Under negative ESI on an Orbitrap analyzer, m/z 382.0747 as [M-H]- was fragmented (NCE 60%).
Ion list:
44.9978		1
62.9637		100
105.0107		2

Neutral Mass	383.0820
Formula	C15H24Cl2NO4P
Class	Benzene and substituted derivatives / Halobenzenes
Smiles	CCOC(OCC)P(=O)(O)CCCNCc1ccc(Cl)c(Cl)c1
